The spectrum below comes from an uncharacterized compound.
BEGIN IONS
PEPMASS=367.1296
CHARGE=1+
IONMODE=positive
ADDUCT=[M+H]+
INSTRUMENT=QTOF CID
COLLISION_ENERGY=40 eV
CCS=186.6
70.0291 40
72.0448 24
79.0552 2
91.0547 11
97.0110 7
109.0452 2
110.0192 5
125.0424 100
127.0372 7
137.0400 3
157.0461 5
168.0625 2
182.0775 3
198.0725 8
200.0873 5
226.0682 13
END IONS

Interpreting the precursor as [M+H]+ gives M = 367.1296 - 1.0073, i.e. 366.1223 Da.
Elemental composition C18H20F2N2O2S (+2.6 ppm, RDBE 9), picked from 118 formulas within 10 ppm.
The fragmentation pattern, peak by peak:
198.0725 C10H10F2NO+, loss of C8H11NOS
157.0461 C8H7F2O+, loss of C10H14N2OS
125.0424 C7H9S+, loss of C11H12F2N2O2
97.0110 C5H5S+, loss of C13H16F2N2O2
91.0547 C7H7+, loss of C11H14F2N2O2S; benzyl/tropylium
72.0448 C3H6NO+, loss of C15H15F2NOS
70.0291 C3H4NO+, loss of C15H17F2NOS
Structural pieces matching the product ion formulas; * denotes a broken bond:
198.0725 *N1CCOC(c2ccc(F)cc2F)C1
125.0424 *Cc1ccc(CC)s1
Identified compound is 2-(2,4-difluorophenyl)-N-[(5-ethylthiophen-2-yl)methyl]morpholine-4-carboxamide; C18H20F2N2O2S; CCc1ccc(CNC(=O)N2CCOC(c3ccc(F)cc3F)C2)s1
